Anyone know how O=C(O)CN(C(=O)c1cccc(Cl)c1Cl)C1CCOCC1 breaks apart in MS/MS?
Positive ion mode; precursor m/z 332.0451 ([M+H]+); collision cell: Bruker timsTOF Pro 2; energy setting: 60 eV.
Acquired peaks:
intense (> 30 %): 144.961 [C6H3Cl2+] / 172.958 [C7H3Cl2O+]. moderate (5–30 %): 108.985 [C6H2Cl+] / 172.967.
Ion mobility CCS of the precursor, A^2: 166.8
